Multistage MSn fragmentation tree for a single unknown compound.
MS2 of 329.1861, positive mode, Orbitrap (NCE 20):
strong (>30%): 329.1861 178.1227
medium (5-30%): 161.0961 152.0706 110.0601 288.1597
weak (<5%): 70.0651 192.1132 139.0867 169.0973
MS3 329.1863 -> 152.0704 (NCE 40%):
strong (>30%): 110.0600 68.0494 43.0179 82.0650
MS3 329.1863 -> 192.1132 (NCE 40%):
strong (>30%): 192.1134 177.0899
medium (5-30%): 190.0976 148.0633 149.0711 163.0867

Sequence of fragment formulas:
C19H25N2O3+ -(C11H15NO)-> C8H10NO2+
{"adduct": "[M+H]+", "formula": "C19H24N2O3", "smiles": "Cc1onc(C)c1CCC(=O)N1CCC(c2ccc(OC)cc2)C1"}
